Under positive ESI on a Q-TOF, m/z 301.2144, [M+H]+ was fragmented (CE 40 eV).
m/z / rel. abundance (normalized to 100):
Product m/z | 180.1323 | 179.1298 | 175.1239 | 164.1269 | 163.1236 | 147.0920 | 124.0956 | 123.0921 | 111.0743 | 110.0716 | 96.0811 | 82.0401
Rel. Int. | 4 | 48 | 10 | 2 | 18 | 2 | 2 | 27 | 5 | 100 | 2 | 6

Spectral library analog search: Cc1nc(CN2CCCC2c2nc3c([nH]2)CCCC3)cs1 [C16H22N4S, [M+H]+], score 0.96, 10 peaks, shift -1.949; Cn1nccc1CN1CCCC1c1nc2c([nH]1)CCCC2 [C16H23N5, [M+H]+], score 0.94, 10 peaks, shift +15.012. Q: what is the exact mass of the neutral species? 300.2062. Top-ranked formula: C16H24N6. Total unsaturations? 8. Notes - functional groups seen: tertiary amine; pyrrolidine; imidazole. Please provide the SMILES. CCn1cc(CN2CCCC2c2nc3c([nH]2)CCCC3)nn1.
